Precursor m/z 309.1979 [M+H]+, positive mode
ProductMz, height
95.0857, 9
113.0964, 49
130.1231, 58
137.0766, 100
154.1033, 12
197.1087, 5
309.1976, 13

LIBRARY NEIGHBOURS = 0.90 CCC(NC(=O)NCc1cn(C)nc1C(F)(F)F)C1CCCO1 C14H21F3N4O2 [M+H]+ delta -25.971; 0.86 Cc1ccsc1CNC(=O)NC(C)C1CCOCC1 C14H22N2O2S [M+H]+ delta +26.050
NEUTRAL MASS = 308.1900
CANDIDATE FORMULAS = C10H25FN8S (-0.2 ppm), C19H29ClO (-0.2 ppm), C14H26F2N2O3 (-1.7 ppm), C17H25FN2O2 (+2.0 ppm), C16H30ClFO2 (-3.9 ppm); 16 CHNOPSFCl formulas within 10 ppm
FORMULA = C17H25FN2O2
PRECURSOR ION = C17H26FN2O2+
FRAGMENTS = 197.1087 C10H14FN2O+, 154.1033 C9H13FN+, 137.0766 C9H10F+, 130.1231 C7H16NO+, 113.0964 C7H13O+, 95.0857 C7H11+
SMILES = Cc1cc(CNC(=O)NC(C)C2CCOCC2)cc(C)c1F
INSTRUMENT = Bruker timsTOF Pro 2
COLLISION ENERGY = 20 eV
CCS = 171.3
